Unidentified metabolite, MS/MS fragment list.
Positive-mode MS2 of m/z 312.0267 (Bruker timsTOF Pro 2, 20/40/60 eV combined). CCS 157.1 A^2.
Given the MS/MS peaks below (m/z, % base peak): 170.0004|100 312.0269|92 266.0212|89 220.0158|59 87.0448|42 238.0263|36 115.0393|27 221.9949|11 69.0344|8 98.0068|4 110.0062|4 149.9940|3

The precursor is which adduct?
[M+H]+
Mass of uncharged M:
311.0188
Major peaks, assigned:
266.0212 C8H7F3N3O2S+, 115.0393 C5H7O3+, 87.0448 C4H7O2+, 69.0344 C4H5O+
Any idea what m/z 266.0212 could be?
C8H7F3N3O2S+
Which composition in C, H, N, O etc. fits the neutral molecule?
C9H8F3N3O4S
Hydrogen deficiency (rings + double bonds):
6
Which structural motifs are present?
carboxylic acid; amide; trifluoromethyl
Give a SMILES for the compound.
C(=O)(Nc1nnc(C(F)(F)F)s1)C1CCC(C(=O)O)O1
